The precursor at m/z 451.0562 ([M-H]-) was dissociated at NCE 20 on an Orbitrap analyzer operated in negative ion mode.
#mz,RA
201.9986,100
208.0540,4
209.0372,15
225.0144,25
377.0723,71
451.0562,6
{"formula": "C18H20N4O4S3", "smiles": "CCOC(=O)Cc1csc(NC(=O)CSc2nc3sc(C)c(C)c3c(=O)n2C)n1"}
